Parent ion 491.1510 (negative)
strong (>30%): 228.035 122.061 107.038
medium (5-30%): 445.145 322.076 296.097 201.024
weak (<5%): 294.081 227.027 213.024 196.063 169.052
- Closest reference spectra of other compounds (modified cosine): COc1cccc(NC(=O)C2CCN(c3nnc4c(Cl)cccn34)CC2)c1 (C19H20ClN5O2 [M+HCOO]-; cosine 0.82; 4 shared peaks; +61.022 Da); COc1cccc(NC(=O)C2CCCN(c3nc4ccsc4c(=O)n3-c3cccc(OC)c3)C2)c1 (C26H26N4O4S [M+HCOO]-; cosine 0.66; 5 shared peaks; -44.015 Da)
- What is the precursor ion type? [M+HCOO]-
- Which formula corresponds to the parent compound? C23H22N6O2S
- Annotated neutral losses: CH2O2 (formic acid from the adduct) to 445.145
- What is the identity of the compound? N-(3-METHOXYPHENYL)-1-[5-(PYRIMIDIN-5-YL)-[1,3]THIAZOLO[5,4-B]PYRIDIN-2-YL]PIPERIDINE-4-CARBOXAMIDE
- Putative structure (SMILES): O=C(Nc1cccc(OC)c1)C1CCN(c2nc3ccc(-c4cncnc4)nc3s2)CC1
- MS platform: Orbitrap ID-X, MSn scans merged into one pseudo-MS2
- Collision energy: NCE 15/20/40/60 merged
